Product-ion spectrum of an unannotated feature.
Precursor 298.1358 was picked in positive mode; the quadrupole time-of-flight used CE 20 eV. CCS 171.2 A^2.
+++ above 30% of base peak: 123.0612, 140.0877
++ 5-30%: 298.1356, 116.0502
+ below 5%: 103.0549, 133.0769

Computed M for [M+H]+: 298.1358 - 1.0073 = 297.1285
Of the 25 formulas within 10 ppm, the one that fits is C17H16FN3O (+2.6 ppm, RDBE 11).
Given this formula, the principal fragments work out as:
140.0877 C8H11FN+, loss of C9H6N2O
123.0612 C8H8F+, loss of C9H9N3O
Our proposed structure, N#Cc1ccc(CNC(=O)NCCc2cccc(F)c2)cc1, matches the formula C17H16FN3O.
